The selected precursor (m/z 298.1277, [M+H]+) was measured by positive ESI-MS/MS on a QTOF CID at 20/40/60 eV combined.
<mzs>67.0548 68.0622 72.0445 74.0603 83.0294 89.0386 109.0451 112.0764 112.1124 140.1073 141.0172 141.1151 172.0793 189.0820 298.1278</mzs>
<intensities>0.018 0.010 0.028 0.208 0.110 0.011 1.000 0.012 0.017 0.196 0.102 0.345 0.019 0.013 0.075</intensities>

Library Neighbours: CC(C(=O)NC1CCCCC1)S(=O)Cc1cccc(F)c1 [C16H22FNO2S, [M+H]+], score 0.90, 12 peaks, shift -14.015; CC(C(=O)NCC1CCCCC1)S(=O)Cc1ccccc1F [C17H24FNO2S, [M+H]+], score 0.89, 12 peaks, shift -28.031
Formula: C15H20FNO2S
Precursor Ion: C15H21FNO2S+
Fragments: 141.1151 C8H15NO+; 109.0451 C7H6F+; 74.0603 C3H8NO+
Diagnostic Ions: 109.0451 = fluorobenzyl
Groups: amide, benzene ring, aryl fluoride
Smiles: CC(C(=O)NC1CCCC1)S(=O)Cc1ccccc1F
